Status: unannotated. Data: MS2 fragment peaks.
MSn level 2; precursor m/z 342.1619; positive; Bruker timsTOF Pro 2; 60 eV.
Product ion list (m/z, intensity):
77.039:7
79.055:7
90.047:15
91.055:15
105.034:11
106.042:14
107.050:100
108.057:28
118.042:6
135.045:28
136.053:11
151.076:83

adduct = [M+H]+
formula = C19H20FN3O2
smiles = COc1ccc(CNc2cnn(-c3ccccc3F)c2C)cc1OC
